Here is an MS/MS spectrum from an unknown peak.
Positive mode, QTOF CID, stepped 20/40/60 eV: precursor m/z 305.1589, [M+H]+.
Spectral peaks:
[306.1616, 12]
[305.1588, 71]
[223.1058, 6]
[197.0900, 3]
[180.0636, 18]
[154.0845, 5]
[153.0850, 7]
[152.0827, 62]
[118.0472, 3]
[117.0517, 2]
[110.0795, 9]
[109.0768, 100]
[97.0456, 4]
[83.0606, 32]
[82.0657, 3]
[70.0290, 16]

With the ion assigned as [M+H]+, the free molecule has mass 305.1589 - 1.0073 = 304.1516.
Accurate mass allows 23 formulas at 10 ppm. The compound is C13H19F3N4O (+1.7 ppm, 5 rings plus double bonds).
Interpretation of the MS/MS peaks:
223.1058 C9H14F3N2O+, loss of C4H6N2
180.0636 C7H9F3NO+, loss of C6H11N3
154.0845 C6H11F3N+, loss of C7H9N3O
152.0827 C7H10N3O+, loss of C6H10F3N
83.0606 C4H7N2+, loss of C9H13F3N2O
82.0657 C5H8N+, loss of C8H12F3N3O
70.0290 C3H4NO+, loss of C10H16F3N3
Suggested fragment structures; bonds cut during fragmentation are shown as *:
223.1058 *C(C)NC(=O)N1CCC(C(F)(F)F)CC1
180.0636 *C(=O)N1CCC(C(F)(F)F)CC1
154.0845 *N1CCC(C(F)(F)F)CC1
152.0827 *C(=O)NC(C)c1cnn(C)c1
The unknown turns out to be N-[1-(1-methyl-1H-pyrazol-4-yl)ethyl]-4-(trifluoromethyl)piperidine-1-carboxamide; its formula is C13H19F3N4O and its SMILES is CC(NC(=O)N1CCC(C(F)(F)F)CC1)c1cnn(C)c1.
